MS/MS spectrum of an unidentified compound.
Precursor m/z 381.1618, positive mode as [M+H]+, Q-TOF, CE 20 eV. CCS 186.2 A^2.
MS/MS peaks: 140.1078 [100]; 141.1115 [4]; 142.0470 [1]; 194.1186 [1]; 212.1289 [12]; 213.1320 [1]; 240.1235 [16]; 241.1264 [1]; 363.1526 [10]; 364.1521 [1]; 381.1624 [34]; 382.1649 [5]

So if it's [M+H]+, the molecule itself is 381.1618 - 1.0073 = 380.1545 Da.
A 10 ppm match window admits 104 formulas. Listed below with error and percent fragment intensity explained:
C19H22F2N2O4 -0.6 ppm, 93%
C14H28N4O4S2 -1.8 ppm, 93%
C14H20N8O5 -3.0 ppm, 93%
C12H19F3N8O3 +3.4 ppm, 93%
NOTE: C19H22F2N2O4 and C14H20N8O5 tie on coverage -> reporting C19H22F2N2O4 (-0.6 ppm, RDBE 9)
Sub-formulas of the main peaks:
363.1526 C19H21F2N2O3+, loss of water (H2O)
240.1235 C12H18NO4+, loss of C7H5F2N
140.1078 C8H14NO+, loss of C11H9F2NO3
Fragment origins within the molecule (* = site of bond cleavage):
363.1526 *C(=O)CCC1CCCN(C(=O)C2CC(=O)N(c3cc(F)cc(F)c3)C2)C1
240.1235 *C(=O)CC(*)C(=O)N1CCCC(CCC(=O)O)C1
So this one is 3-{1-[1-(3,5-difluorophenyl)-5-oxopyrrolidine-3-carbonyl]piperidin-3-yl}propanoic acid, C19H22F2N2O4, with SMILES O=C(O)CCC1CCCN(C(=O)C2CC(=O)N(c3cc(F)cc(F)c3)C2)C1.
